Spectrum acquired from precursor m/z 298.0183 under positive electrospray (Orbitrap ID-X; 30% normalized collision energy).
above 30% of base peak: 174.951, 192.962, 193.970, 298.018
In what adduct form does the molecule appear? [M+Na]+
Monoisotopic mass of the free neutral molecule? 275.0286
Which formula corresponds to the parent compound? C10H13NO4S2
Going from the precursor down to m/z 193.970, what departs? C4H8O3
Number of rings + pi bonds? 5
Any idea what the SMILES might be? O=C(O)C1CCCCN1S(=O)(=O)c1cccs1
